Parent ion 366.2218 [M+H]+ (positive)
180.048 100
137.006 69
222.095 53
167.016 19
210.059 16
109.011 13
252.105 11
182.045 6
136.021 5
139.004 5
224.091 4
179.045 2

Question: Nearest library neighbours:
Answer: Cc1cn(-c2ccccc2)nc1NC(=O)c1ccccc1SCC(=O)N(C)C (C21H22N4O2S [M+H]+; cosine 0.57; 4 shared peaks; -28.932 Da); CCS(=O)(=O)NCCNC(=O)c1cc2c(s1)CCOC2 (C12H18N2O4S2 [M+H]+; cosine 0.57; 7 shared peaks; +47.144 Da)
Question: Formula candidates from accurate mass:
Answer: C19H31N3O2S (+2.3 ppm), C17H36NO3PS (-2.3 ppm), C17H30F3N3S (+9.0 ppm); 33 CHNOPSFCl formulas within 10 ppm
Question: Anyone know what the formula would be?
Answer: C19H31N3O2S
Question: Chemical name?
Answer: N-[2-(4-ethylpiperazin-1-yl)ethyl]-N-propyl-4H,6H,7H-thieno[3,2-c]pyran-2-carboxamide
Question: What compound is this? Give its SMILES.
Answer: CCCN(CCN1CCN(CC)CC1)C(=O)c1cc2c(s1)CCOC2
Question: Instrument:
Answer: Bruker timsTOF Pro 2
Question: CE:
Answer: 60 eV
Question: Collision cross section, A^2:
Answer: 195.0
